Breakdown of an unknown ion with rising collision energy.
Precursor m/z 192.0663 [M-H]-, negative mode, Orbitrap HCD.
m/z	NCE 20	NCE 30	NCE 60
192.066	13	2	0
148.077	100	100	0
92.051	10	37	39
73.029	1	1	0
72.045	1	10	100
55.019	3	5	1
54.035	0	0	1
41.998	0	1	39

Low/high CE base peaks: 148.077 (C9H10NO-) / 72.045 (C3H6NO-).
- What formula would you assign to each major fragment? 148.077 C9H10NO-, 92.051 C6H6N-, 72.045 C3H6NO-, 41.998 CNO-
- State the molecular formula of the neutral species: C10H11NO3
- SMILES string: CCC(=O)Nc1cccc(C(=O)O)c1
